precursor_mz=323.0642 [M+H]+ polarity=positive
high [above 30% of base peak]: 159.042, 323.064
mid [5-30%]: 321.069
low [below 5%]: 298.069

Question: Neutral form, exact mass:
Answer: 322.0565
Question: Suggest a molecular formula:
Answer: C15H9F3N2O3
Question: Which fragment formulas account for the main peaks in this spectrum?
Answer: 159.042 C8H6F3+
Question: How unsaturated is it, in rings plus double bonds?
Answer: 11
Question: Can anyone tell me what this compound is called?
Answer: 3-[3-(trifluoromethyl)benzyl]-2H-pyrido[2,3-e][1,3]oxazine-2,4(3H)-dione
Question: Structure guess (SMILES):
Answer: O=c1oc2cccnc2c(=O)n1Cc1cccc(C(F)(F)F)c1
Question: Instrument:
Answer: Orbitrap ID-X
Question: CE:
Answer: NCE 20
